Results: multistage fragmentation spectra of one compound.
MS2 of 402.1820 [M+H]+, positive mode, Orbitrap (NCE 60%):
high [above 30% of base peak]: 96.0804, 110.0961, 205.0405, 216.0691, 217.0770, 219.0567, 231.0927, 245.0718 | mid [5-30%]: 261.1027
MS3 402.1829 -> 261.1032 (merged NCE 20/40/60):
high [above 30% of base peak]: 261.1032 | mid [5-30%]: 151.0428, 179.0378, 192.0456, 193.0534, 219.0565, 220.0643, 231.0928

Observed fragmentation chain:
C21H25FN3O4+ -(C7H11NO2)-> C14H14FN2O2+
{"formula": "C21H24FN3O4", "class": "Quinoline carboxylic acids", "smiles": "COc1c(N2CC3CCCNC3C2)c(F)cc2c(=O)c(C(=O)O)cn(C3CC3)c12", "name": "Moxifloxacin"}
